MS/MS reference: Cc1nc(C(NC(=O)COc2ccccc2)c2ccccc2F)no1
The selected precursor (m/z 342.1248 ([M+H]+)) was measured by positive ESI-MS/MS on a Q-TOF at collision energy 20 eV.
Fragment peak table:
122.0403 3 C7H5FN+
136.0559 5 C8H7FN+
149.0515 12 C8H6FN2+
150.0354 3 C8H5FNO+
178.0784 2 C9H9FN3+
191.0618 100 C10H8FN2O+
206.0735 2 C10H9FN3O+
230.0974 3 C14H13FNO+
258.0929 7 C15H13FNO2+
300.1149 3 C16H15FN3O2+
